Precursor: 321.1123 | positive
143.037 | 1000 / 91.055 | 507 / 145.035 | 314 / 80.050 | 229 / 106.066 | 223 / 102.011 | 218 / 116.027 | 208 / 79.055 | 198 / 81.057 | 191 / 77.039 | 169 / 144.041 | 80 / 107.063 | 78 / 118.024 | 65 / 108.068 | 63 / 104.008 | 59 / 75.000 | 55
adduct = [M+H]+
candidate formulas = C14H22Cl2N2O2 (-2.5 ppm), C15H17ClN4O2 (+3.2 ppm), C9H17F4N4O2P (+7.8 ppm), C8H14ClFN10O (+8.0 ppm), C10H15ClF2N8 (-8.1 ppm); 67 CHNOPSFCl formulas within 10 ppm
formula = C15H17ClN4O2
precursor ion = C15H18ClN4O2+
diagnostic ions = 91.055 = benzyl/tropylium; 77.039 = phenyl
smiles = Cc1nn(CC(=O)NC(C(N)=O)c2ccccc2)c(C)c1Cl
instrument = Bruker timsTOF Pro 2
collision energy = 60 eV
ccs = 174.2
